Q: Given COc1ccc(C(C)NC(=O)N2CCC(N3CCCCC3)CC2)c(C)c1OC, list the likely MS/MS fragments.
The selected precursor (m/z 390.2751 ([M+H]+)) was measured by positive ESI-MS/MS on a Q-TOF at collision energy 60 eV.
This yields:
- tall (over 30%): 149.060 164.084 167.119 179.107
- medium (5 to 30%): 91.055 121.065 147.081 148.089
CCS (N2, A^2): 187.3
